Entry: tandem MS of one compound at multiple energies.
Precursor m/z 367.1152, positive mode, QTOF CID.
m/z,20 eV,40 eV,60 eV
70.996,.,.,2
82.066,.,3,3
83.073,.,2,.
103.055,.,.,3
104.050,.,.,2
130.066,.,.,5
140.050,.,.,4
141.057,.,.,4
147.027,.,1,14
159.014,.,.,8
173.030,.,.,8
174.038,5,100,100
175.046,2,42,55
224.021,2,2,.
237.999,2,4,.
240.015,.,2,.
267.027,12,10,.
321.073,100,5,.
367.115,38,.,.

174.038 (C10H8NS+) becomes the base peak at high energy, while 321.073 (C15H17N2O2S2+) holds that role at low energy.
adduct: [M+H]+
fragments: 321.073 C15H17N2O2S2+; 267.027 C11H11N2O2S2+; 175.046 C10H9NS+; 174.038 C10H8NS+
formula: C17H22N2O3S2
smiles: CCOC1CCCN(S(=O)(=O)c2cccc(-c3nc(C)cs3)c2)C1
